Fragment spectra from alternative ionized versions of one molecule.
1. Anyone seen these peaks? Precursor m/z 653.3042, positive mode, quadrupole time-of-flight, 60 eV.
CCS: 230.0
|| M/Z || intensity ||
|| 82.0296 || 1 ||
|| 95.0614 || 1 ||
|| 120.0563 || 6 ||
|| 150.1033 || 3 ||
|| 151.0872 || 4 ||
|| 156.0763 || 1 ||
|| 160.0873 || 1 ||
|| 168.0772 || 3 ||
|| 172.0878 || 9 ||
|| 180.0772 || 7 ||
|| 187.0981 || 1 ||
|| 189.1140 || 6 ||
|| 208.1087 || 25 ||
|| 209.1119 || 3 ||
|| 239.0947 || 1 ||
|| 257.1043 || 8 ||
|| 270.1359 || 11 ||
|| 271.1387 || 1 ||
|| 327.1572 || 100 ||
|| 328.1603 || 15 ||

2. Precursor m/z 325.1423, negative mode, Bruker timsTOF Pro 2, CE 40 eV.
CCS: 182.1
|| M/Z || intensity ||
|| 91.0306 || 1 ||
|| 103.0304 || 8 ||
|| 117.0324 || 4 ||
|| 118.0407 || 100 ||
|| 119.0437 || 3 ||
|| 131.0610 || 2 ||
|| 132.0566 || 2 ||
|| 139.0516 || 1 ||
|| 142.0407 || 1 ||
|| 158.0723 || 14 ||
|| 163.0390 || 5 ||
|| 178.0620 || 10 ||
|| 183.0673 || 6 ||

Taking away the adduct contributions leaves 326.1485 from 653.3042 as [2M+H]+, 326.1496 from 325.1423 as [M-H]-.
Neutral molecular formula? C16H18N6O2
Peak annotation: from the [M-H]- precursor, 178.0620 C8H8N3O2-; 158.0723 C9H8N3-; 118.0407 C6H4N3-; 103.0304 C6H3N2-
Can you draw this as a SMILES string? Cn1c(N2CCC(Nc3ccnc(C#N)c3)C2)cc(=O)n(C)c1=O
